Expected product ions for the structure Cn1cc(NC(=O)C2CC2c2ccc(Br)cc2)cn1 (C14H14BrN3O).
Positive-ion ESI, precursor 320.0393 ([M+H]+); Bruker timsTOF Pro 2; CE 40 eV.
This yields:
  peak_mz    I(rel)
 144.0575     100.0
 116.0623      25.2
 115.0543       7.2
  98.0716       4.5
  96.0558       4.2
 124.0513       2.8
CCS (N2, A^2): 179.3
